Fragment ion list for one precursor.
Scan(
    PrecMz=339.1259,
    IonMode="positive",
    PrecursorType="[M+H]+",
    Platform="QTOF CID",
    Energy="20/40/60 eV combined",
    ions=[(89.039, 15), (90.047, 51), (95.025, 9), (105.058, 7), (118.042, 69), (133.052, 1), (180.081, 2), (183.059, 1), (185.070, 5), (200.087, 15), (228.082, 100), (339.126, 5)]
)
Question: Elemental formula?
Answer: C18H15FN4O2
Question: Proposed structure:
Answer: O=C(Nc1ccc(F)cc1)c1ccc(CNC(=O)c2cc[nH]n2)cc1
